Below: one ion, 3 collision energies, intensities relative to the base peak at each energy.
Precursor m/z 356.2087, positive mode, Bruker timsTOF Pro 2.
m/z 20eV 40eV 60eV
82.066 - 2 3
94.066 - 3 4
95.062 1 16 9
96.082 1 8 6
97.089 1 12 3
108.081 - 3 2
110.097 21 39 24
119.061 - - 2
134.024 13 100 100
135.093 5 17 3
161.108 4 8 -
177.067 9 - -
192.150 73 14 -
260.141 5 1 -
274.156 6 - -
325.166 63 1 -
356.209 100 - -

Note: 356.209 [C19H26N5O2+] is the top peak at low CE, replaced by 134.024 [C7H4NO2+] once the energy is high.
Which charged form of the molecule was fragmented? [M+H]+. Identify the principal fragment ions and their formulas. 325.166 C18H21N4O2+; 192.150 C11H18N3+; 135.093 C8H11N2+; 134.024 C7H4NO2+; 110.097 C7H12N+; 97.089 C6H11N+; 95.062 C5H7N2+. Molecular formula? C19H25N5O2. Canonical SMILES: Cc1oc(C#N)cc1C(=O)N(C)CC1CCCN(C)C1c1ccnn1C.
